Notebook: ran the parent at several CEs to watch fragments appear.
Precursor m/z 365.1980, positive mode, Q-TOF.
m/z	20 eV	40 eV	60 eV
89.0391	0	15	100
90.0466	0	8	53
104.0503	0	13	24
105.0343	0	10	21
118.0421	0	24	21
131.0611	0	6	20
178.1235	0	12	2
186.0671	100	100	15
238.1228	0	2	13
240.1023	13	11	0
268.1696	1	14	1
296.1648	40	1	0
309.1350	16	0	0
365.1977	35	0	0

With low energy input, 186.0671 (C10H8N3O+) is the prominent product ion; with high energy input, 89.0391 (C7H5+) is.
Ion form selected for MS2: [M+H]+. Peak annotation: 309.1350 C17H17N4O2+, 296.1648 C19H22NO2+, 268.1696 C18H22NO+, 240.1023 C15H14NO2+, 238.1228 C16H16NO+, 186.0671 C10H8N3O+, 178.1235 C11H16NO+, 105.0343 C7H5O+. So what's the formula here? C21H24N4O2. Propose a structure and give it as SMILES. COc1ccc(C(C)(C)C)cc1NC(=O)c1ccc(Cn2cncn2)cc1.
